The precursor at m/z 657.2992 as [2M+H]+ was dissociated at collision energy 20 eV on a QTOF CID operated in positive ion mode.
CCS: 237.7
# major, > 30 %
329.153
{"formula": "C15H24N2O4S", "precursor_ion": "C30H49N4O8S2+", "rdbe": "5"}
